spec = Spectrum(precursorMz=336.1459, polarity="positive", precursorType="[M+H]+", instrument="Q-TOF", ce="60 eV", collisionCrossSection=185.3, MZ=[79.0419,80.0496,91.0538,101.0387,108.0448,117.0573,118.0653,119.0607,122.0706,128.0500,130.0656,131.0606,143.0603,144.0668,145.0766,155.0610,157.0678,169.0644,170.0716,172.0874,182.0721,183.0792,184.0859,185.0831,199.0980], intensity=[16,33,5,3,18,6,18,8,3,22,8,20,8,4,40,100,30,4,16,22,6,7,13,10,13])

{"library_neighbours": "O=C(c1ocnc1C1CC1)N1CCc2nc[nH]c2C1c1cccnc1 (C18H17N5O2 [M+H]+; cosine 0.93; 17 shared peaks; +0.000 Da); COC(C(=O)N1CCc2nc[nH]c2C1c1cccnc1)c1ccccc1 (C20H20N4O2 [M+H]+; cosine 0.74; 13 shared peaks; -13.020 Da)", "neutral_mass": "335.1382", "formula": "C18H17N5O2", "precursor_ion": "C18H18N5O2+", "smiles": "O=C(c1cnc(C2CC2)o1)N1CCc2nc[nH]c2C1c1cccnc1"}
